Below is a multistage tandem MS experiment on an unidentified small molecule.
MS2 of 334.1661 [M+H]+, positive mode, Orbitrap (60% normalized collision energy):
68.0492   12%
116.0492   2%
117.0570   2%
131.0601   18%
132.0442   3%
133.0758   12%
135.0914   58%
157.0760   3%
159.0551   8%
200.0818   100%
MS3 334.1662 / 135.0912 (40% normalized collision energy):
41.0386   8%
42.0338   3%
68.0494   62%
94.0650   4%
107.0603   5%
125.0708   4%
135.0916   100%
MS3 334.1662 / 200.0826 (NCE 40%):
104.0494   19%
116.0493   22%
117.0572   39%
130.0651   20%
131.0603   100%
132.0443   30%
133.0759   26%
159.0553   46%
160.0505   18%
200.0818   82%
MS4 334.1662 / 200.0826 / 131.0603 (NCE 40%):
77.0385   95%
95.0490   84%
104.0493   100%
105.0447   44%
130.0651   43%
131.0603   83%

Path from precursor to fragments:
C19H20N5O+, minus C11H9N3O gives C8H11N2+
C19H20N5O+, minus C8H10N2 gives C11H10N3O+, minus C3H3NO gives C8H7N2+
FORMULA: C19H19N5O
SMILES: Cc1cc(C(=O)Nc2cc(C)nn2-c2ccccc2)nc(C2CC2)n1
